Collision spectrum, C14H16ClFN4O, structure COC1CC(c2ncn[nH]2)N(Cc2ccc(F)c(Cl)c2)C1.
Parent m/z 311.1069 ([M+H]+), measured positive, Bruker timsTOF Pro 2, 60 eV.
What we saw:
| m/z | rel. int. | ion |
|---|---|---|
| 83.0296 | 37 |  |
| 107.0296 | 197 | C7H4F+ |
| 108.0371 | 104 | C7H5F+ |
| 116.9907 | 59 |  |
| 143.0066 | 999 | C7H5ClF+ |
